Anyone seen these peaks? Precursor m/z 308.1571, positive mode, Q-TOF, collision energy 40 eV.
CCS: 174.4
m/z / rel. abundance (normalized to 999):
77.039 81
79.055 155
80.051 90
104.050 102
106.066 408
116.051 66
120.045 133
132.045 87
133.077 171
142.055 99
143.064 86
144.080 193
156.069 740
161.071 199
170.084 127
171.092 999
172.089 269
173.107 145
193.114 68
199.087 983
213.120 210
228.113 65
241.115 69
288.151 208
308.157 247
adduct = [M+H]+
formula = C16H19F2N3O
smiles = Cc1c(C(=O)NCCC(C)(F)F)ccc2cnc(C3CC3)n12
name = 3-cyclopropyl-N-(3,3-difluorobutyl)-5-methylimidazo[1,5-a]pyridine-6-carboxamide
